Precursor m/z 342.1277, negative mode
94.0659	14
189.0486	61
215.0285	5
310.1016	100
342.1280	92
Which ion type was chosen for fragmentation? [M-H]-
What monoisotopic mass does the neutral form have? 343.1354
Formula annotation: C18H21N3O2S
Molecular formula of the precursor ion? C18H20N3O2S-
Structure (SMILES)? COCC1=CCN(C(=O)Nc2nc(Cc3ccccc3)cs2)CC1
Which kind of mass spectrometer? Bruker timsTOF Pro 2
Energy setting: 20 eV
CCS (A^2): 266.2
